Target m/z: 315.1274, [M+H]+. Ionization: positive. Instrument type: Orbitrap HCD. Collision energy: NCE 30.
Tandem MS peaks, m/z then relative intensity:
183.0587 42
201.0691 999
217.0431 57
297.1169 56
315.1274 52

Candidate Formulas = C16H18N4OS (0.0 ppm), C12H23FO6S (+0.6 ppm), C8H22N6O3S2 (+2.0 ppm), C13H19FN4O2S (-3.7 ppm), C13H25ClFO3P (-4.0 ppm); 23 CHNOPSFCl formulas within 5 ppm
Formula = C16H18N4OS
Fragments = 297.1169 C16H17N4S+; 183.0587 C8H11N2OS+
Smiles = CC(C)CNc1nc(C(=O)Nc2cccc3[nH]ccc23)cs1
